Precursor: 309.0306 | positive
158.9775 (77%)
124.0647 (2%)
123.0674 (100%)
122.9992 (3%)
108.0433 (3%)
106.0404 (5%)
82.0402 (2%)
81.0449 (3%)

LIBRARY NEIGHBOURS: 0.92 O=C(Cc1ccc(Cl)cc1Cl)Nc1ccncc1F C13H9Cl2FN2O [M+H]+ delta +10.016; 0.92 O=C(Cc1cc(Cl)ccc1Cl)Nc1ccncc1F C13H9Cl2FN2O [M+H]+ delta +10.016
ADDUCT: [M+H]+
FORMULA: C13H10Cl2N4O
FRAGMENTS: 158.9775 C7H5Cl2+; 123.0674 C5H7N4+; 106.0404 C5H4N3+
SMILES: Cn1cc(C#N)c(NC(=O)Cc2cccc(Cl)c2Cl)n1
INSTRUMENT: Bruker timsTOF Pro 2
COLLISION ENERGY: 40 eV
CCS: 165.5
